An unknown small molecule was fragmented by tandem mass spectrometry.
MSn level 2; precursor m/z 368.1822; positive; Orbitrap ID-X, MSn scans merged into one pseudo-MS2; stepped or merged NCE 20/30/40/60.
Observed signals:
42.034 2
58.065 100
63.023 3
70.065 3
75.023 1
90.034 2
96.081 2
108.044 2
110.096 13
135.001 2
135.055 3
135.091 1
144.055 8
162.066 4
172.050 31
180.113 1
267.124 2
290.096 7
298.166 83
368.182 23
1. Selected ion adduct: [M+H]+
2. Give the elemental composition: C18H21N7O2
3. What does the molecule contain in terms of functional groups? amide; tertiary amine; benzene ring; piperidine
4. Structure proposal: O=C(NCC1CCCN(Cc2ncon2)C1)c1cccc(-n2cncn2)c1
